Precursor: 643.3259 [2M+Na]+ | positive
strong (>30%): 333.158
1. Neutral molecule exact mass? 310.1681
2. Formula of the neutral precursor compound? C19H22N2O2
3. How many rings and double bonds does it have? 10
4. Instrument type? Bruker timsTOF Pro 2
5. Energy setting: 20/40/60 eV combined
6. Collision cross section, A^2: 248.6
